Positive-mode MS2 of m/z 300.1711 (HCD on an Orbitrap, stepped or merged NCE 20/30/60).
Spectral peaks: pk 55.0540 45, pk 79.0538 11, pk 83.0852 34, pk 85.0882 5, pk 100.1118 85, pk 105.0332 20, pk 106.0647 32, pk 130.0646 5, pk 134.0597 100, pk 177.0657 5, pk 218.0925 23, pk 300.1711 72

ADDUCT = [M+H-H2O]+
FORMULA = C17H23N3O3
NAME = 3-(3-hydroxy-2,3-dimethylbutan-2-yl)-1-(3-methyl-5-phenyl-1,2-oxazol-4-yl)urea
SMILES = Cc1noc(-c2ccccc2)c1NC(=O)NC(C)(C)C(C)(C)O
